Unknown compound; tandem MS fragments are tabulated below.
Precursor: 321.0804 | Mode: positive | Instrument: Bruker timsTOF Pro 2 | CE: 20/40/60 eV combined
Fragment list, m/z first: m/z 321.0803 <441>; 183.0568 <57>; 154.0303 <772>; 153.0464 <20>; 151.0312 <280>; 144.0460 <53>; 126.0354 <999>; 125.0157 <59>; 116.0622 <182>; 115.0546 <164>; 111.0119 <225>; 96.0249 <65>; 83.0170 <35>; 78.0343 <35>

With [M+H]+ as the ion type, we get M = 321.0804 - 1.0073 = 320.0731.
Formula: C16H14ClFN2O2, +1.1 ppm, RDBE 10 (one of 75 candidates at 10 ppm).
How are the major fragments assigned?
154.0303 C7H5FNO2+, loss of C9H10ClN
151.0312 C9H8Cl+, loss of C7H7FN2O2
126.0354 C6H5FNO+, loss of C10H10ClNO
125.0157 C7H6Cl+, loss of C9H9FN2O2; chlorobenzyl
116.0622 C9H8+, loss of C7H7ClFN2O2
115.0546 C9H7+, loss of C7H8ClFN2O2
96.0249 C5H3FN+, loss of C11H12ClNO2
83.0170 C4H2FN+, loss of C12H13ClNO2
78.0343 C5H4N+, loss of C11H11ClFNO2
Formula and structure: C16H14ClFN2O2; COc1cnc(C(=O)N2CC(c3ccc(Cl)cc3)C2)c(F)c1
